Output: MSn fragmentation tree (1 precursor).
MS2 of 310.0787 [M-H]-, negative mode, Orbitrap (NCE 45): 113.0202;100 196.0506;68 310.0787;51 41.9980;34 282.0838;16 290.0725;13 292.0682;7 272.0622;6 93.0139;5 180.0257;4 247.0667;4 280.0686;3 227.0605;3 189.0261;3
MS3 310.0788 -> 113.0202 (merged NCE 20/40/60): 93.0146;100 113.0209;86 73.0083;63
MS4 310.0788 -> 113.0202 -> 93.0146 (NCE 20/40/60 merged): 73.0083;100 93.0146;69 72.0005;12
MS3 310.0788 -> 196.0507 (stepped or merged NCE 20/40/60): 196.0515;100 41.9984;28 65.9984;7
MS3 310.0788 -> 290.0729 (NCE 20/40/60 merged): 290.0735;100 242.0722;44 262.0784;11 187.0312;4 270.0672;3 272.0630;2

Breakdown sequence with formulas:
C17H10F2N3O- -(C11H7N3O)-> C6H3F2- -(FH)-> C6H2F-
C17H10F2N3O- -(C6H4F2)-> C11H6N3O-
C17H10F2N3O- -(FH)-> C17H9FN3O-
Question: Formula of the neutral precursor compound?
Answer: C17H11F2N3O
Question: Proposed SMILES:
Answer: O=C(Nc1cnc(-c2ccccc2)nc1)c1ccc(F)c(F)c1
